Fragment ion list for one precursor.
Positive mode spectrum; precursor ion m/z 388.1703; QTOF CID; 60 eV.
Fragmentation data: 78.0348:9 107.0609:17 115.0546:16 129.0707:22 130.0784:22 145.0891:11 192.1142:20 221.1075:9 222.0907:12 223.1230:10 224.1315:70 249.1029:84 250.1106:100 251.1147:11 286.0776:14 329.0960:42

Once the [M+H]+ adduct is accounted for, M = 388.1703 - 1.0073 = 387.1630 Da.
Mass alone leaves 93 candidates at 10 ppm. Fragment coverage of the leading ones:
C20H23ClFN5 +1.1 ppm, 95%
C18H19F2N7O +2.9 ppm, 95%
C18H22FN7S -2.9 ppm, 88%
C20H25N3O3S +3.5 ppm, 98%
Fragment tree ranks C20H25N3O3S first (+3.5 ppm, RDBE 10).
Peak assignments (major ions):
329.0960 C17H17N2O3S+, loss of C3H9N
250.1106 C16H14N2O+, loss of C4H12NO2S
249.1029 C16H13N2O+, loss of C4H13NO2S
130.0784 C10H10+, loss of C10H16N3O3S
129.0707 C10H9+, loss of C10H17N3O3S
Candidate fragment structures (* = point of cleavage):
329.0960 *C(=O)c1ccc(N2CCc3ccc(S(C)(=O)=O)cc3CC2)nc1
250.1106 *C(=O)c1ccc(N2CCc3ccc(*)cc3CC2)nc1
249.1029 *C(=O)c1ccc(N2CCc3ccc(*)cc3CC2)nc1
Assigned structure c1cc(C(=O)NCCC)cnc1N1CCc2ccc(S(C)(=O)=O)cc2CC1; molecular formula C20H25N3O3S.
Isomeric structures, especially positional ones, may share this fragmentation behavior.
